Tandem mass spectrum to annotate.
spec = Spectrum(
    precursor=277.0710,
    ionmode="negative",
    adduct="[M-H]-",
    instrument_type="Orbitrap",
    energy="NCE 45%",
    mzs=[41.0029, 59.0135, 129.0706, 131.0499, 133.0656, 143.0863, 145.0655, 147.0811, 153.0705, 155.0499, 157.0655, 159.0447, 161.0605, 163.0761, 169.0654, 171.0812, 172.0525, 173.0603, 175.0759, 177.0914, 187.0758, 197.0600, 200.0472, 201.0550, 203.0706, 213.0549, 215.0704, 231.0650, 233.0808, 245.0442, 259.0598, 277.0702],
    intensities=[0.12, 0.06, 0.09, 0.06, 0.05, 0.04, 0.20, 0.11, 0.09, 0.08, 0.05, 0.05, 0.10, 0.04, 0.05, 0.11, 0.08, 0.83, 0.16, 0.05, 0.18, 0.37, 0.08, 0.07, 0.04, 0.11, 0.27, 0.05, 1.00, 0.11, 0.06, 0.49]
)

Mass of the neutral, [M-H]- basis: 277.0710 + 1.0073 = 278.0783 Da
Searched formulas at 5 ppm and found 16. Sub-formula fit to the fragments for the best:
C9H15ClN4O4 +0.3 ppm, 83%
C8H15N4O5P +1.0 ppm, 83%
C14H14O6 -2.7 ppm, 100%
Discriminating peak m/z 129.0706: C14H14O6 explains as C10H9-; C9H15ClN4O4 has no candidate.
C14H14O6 (-2.7 ppm, RDBE 8) gives the best fit to the product ions.
Observed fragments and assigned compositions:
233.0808 C13H13O4-, loss of carbon dioxide (CO2)
215.0704 C13H11O3-, loss of CH2O3
197.0600 C13H9O2-, loss of CH4O4
173.0603 C11H9O2-, loss of C3H4O4
145.0655 C10H9O-, loss of C4H4O5
Give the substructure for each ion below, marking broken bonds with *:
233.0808 *c1c(O)cc(O)cc1C1=CC(O)C(O)CC1(*)C
Superclass/class: Benzenoids > Benzene and substituted derivatives > Benzoic acids and derivatives
Correct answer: CC12CC(O)C(O)C=C1c1cc(O)cc(O)c1C(=O)O2 with formula C14H14O6
Stereochemistry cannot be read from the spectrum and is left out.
